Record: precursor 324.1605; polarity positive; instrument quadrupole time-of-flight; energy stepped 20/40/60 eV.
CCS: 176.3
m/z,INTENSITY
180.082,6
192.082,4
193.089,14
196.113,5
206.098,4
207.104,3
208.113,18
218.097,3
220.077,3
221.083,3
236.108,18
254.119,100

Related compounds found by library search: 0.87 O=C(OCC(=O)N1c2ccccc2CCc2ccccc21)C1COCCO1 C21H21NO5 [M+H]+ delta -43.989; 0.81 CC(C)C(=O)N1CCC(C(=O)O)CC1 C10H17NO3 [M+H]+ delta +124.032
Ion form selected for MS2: [M+H]+
Candidate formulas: C20H21NO3 (+3.3 ppm), C15H21F4NO2 (+7.4 ppm), C15H30ClNS2 (+7.4 ppm), C17H23ClFN3 (-10.0 ppm); 31 CHNOPSFCl formulas within 10 ppm
Predicted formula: C20H21NO3
Structure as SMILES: CC(C)C(=O)OCC(=O)N1c2ccccc2CCc2ccccc21
